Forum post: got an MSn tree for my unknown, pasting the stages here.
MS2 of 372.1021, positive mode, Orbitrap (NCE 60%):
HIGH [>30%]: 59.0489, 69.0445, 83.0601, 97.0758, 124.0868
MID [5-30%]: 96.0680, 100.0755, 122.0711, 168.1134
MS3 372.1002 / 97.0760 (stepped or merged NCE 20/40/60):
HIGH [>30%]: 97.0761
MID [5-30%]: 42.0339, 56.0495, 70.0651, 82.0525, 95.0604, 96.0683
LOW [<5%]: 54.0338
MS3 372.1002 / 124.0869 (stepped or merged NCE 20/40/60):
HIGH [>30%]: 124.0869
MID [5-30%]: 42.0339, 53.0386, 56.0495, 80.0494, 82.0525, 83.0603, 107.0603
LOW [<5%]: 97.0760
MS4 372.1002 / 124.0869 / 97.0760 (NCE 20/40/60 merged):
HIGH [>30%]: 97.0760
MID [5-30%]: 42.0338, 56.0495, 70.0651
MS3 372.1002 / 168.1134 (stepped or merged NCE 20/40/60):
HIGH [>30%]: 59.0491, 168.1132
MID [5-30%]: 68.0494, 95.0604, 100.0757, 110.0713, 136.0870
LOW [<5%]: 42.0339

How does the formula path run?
C15H19FN3O5S+, minus C10H10FNO5S gives C5H9N2+
C15H19FN3O5S+, minus C9H9FO5S gives C6H10N3+, minus CHN gives C5H9N2+
C15H19FN3O5S+, minus C7H5FO4S gives C8H14N3O+
Q: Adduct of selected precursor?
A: [M+H]+
Q: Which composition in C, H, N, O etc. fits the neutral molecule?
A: C15H18FN3O5S
Q: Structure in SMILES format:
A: Cc1nn(CCOC)c(C)c1NS(=O)(=O)c1ccc(C(=O)O)c(F)c1
